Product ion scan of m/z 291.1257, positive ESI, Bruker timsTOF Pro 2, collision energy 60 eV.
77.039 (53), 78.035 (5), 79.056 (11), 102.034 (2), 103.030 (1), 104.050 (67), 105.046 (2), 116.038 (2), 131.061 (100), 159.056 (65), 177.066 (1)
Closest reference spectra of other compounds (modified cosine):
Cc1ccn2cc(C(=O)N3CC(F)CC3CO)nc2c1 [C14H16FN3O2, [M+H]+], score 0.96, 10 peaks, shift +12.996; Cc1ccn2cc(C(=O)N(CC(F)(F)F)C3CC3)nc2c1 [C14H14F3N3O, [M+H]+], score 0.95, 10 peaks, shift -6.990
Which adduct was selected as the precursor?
[M+H]+
Candidate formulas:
C14H15FN4O2 (+1.8 ppm), C11H16F2N4O3 (-2.1 ppm), C7H20F2N6S2 (+8.7 ppm), C7H20FN4O5P (+10.0 ppm); 31 CHNOPSFCl formulas within 10 ppm
Neutral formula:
C14H15FN4O2
Key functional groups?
amide, pyridine, pyrrolidine, imidazole
Report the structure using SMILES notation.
C(=O)(c1cn2ccc(C)cc2n1)N1CC(F)CC1C(N)=O
